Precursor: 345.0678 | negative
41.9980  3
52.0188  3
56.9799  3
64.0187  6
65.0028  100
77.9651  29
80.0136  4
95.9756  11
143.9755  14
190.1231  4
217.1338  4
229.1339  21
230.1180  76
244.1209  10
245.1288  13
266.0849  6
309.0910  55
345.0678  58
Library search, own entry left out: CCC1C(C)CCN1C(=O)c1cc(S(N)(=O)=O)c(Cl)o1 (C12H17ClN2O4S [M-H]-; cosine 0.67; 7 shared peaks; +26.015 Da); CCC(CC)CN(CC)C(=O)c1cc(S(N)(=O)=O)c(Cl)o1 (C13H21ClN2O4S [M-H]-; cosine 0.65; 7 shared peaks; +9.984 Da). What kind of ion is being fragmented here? [M-H]-. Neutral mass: 346.0754. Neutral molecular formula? C14H19ClN2O4S. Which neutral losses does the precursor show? ClH (hydrogen chloride) to 309.0910. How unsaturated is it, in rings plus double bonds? 6. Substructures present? amide; sulfonamide; furan; aryl chloride. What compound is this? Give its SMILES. CC(NC(=O)c1cc(S(N)(=O)=O)c(Cl)o1)C1CC2CCC1C2. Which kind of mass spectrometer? Orbitrap ID-X. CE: merged NCE 20/30/60.
